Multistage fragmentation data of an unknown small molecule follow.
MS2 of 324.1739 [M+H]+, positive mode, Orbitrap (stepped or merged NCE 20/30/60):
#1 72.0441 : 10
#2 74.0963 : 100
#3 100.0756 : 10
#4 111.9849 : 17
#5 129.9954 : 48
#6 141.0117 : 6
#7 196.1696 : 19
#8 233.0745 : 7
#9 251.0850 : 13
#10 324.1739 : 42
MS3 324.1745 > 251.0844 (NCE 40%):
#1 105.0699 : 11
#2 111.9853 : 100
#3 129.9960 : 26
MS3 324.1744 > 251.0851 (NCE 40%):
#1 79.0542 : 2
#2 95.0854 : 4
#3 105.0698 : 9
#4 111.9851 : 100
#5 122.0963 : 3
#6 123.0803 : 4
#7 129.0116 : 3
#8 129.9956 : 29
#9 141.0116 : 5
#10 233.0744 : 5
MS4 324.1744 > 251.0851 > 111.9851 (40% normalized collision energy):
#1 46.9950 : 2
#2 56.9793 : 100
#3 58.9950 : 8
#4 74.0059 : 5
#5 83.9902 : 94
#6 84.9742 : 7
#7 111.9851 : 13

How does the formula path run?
C16H26N3O2S+ -(C4H11N)-> C12H15N2O2S+ -(C8H13NO)-> C4H2NOS+
Formula	C16H25N3O2S
Smiles	CCN(CC)C(=O)CCC1CCN(C(=O)c2ccsn2)CC1
